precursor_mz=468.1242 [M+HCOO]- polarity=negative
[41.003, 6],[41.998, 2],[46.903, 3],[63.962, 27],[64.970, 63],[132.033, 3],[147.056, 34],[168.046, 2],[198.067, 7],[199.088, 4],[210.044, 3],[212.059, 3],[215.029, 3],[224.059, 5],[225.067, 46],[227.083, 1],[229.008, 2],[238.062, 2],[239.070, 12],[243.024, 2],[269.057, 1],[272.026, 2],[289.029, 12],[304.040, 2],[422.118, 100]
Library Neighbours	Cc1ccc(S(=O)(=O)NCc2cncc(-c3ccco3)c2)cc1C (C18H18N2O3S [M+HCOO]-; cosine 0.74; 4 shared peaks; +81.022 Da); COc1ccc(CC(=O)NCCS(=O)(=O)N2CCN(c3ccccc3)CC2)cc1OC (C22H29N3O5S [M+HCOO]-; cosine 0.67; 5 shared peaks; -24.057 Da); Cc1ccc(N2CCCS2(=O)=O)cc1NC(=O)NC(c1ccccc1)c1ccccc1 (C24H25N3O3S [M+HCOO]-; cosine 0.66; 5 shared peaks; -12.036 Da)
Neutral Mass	423.1253
Formula	C22H21N3O4S
Precursor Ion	C23H22N3O6S-
Fragments	422.118 C22H20N3O4S-, 289.029 C13H9N2O4S-, 225.067 C13H9N2O2-, 64.970 HO2S-, 63.962 O2S-
Rdbe	14
Groups	lactam; sulfonamide; benzene ring; pyridine
Smiles	Cc1ccc(CNS(=O)(=O)c2ccc3c(c2)C(=O)N(C)c2ncccc2O3)cc1C
Name	N-(3,4-dimethylbenzyl)-11-methyl-10-oxo-10,11-dihydropyrido[3,2-b][1,4]benzoxazepine-8-sulfonamide
Instrument	Orbitrap ID-X, MSn scans merged into one pseudo-MS2
Collision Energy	stepped or merged NCE 20/30/40/60
